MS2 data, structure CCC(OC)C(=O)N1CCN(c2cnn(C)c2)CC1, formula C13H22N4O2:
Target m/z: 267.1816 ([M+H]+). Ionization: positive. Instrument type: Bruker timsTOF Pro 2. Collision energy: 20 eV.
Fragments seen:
# mass/charge|Abundance|label
167.1298|1.00|C8H15N4+
207.1612|0.89|C11H19N4+
267.1825|0.60|C13H23N4O2+
73.0656|0.17|C4H9O+
165.1142|0.13|C8H13N4+
193.1094|0.12|C9H13N4O+
235.1569|0.08|C12H19N4O+
98.0971|0.08|C6H12N+
224.1410|0.05|C11H18N3O2+
124.0879|0.05|C6H10N3+
136.0879|0.03|C7H10N3+
150.1035|0.03|C8H12N3+
